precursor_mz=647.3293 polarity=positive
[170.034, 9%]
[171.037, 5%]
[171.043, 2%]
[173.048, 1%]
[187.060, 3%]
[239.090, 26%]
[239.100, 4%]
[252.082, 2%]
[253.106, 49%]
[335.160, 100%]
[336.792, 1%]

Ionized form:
[2M+Na]+
State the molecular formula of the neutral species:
C16H20N6O
Canonical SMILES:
N1(Cc2cc(=O)n3nccc3[nH]2)CCCCC1c1ccnn1C
Which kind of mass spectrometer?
Bruker timsTOF Pro 2
Collision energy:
60 eV
CCS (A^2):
267.4
